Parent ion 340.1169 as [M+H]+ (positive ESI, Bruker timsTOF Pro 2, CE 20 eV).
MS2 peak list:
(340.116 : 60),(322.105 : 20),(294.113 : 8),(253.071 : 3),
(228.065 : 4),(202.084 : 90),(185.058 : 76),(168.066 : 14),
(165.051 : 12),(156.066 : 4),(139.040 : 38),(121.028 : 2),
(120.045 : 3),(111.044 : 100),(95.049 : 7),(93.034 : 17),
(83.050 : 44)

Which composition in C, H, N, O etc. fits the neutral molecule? C17H16F3NO3
Q: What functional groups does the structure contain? carboxylic acid; amide; benzene ring; trifluoromethyl
In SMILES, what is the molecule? O=C(O)C12CC(C(=O)NC3CC3c3ccc(C(F)(F)F)cc3)(C1)C2
